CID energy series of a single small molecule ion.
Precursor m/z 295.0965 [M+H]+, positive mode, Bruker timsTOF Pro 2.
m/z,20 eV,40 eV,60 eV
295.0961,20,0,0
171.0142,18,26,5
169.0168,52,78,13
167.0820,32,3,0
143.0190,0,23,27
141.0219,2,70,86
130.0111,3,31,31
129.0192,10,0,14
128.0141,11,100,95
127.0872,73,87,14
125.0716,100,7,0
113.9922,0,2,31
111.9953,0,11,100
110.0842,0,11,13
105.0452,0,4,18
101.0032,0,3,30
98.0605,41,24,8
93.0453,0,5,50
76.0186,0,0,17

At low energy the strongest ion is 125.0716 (C6H9N2O+), but at high energy 111.9953 (C5H3ClN+) outgrows it.
{"fragments": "169.0168 C7H6ClN2O+; 167.0820 C8H11N2O2+; 141.0219 C6H6ClN2+; 127.0872 C6H11N2O+; 125.0716 C6H9N2O+; 111.9953 C5H3ClN+; 110.0842 C6H10N2+; 105.0452 C6H5N2+", "formula": "C13H15ClN4O2", "smiles": "Cc1nn(C)c(C)c1OCC(=O)Nc1ncccc1Cl"}
